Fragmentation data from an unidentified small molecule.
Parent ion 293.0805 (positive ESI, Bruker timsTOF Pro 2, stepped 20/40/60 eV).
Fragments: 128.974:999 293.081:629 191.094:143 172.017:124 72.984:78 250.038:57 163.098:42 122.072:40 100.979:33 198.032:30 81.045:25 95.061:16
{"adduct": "[M+H]+", "neutral_mass": "292.0727", "precursor_ion": "C13H14ClN4O2+", "fragments": "250.038 C11H9ClN3O2+, 191.094 C9H11N4O+, 172.017 C7H7ClNO2+, 128.974 C5H2ClO2+, 72.984 C3H2Cl+", "formula": "C13H13ClN4O2", "rdbe": "9", "groups": "amide; aniline nitrogen; piperazine; furan; aryl chloride", "smiles": "O=C(c1ccc(Cl)o1)N1CCN(c2cnccn2)CC1", "name": "2-[4-(5-chlorofuran-2-carbonyl)piperazin-1-yl]pyrazine"}
